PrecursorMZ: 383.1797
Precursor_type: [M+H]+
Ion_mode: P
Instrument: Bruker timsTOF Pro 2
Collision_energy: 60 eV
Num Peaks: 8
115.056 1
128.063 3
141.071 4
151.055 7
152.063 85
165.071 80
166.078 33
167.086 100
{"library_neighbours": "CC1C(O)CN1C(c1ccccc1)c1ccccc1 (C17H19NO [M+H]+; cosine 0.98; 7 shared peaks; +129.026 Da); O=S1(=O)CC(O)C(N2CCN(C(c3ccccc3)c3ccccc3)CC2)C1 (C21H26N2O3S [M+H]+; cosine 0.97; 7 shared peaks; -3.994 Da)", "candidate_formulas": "C22H26N2O2S (+2.4 ppm), C18H26N2O7 (-4.1 ppm), C27H26S (-8.1 ppm), C15H31N2O5PS (+8.6 ppm), C18H22N8S (+9.4 ppm); 90 CHNOPSFCl formulas within 10 ppm", "formula": "C22H26N2O2S", "fragments": "167.086 C13H11+, 166.078 C13H10+, 165.071 C13H9+", "groups": "amide; thioether; benzene ring; pyrrolidine", "smiles": "N1(C(=O)CCNC(=O)CSC(c2ccccc2)c2ccccc2)CCCC1"}
